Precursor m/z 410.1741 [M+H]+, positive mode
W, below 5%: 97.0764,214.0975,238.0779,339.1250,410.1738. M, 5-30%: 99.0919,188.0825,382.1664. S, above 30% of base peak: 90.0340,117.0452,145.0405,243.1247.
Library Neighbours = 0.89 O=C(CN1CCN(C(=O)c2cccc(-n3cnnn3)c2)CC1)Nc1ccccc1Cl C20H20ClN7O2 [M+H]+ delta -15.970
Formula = C20H20FN7O2
Precursor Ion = C20H21FN7O2+
Groups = amide, tertiary amine, benzene ring, piperazine, aryl fluoride
Smiles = O=C(CN1CCN(C(=O)c2cccc(-n3cnnn3)c2)CC1)Nc1cccc(F)c1
Instrument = Bruker timsTOF Pro 2
Collision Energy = 20/40/60 eV combined
Ccs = 206.3
